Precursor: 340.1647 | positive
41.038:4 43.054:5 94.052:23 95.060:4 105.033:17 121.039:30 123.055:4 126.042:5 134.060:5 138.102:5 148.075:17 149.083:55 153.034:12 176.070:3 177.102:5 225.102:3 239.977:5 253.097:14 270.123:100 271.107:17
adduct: [M+H]+
neutral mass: 339.1583
formula: C19H21N3O3
rdbe: 11
smiles: COc1ccc2c(c1)CCN2C(=O)c1ccnc(NC(=O)C(C)C)c1
instrument: Orbitrap ID-X
collision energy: NCE 45
